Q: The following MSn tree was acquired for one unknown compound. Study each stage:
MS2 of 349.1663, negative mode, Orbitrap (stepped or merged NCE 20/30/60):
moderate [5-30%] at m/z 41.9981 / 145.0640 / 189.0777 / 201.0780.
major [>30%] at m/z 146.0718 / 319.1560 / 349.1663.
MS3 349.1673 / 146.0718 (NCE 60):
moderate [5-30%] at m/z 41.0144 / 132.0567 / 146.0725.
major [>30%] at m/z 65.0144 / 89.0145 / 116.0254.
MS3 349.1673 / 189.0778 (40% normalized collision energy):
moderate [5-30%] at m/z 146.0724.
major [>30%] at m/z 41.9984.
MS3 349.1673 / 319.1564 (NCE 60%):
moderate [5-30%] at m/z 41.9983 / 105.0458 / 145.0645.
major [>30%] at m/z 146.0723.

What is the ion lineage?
C20H21N4O2-, minus C12H13NO2 gives C8H8N3-
C20H21N4O2-, minus C11H12O gives C9H9N4O-
C20H21N4O2-, minus CH2O gives C19H19N4O-
{"adduct": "[M-H]-", "formula": "C20H22N4O2", "smiles": "Cc1cc(C(=O)N2CCC(CO)(c3ccccc3)C2)c2c(C)[nH]nc2n1"}
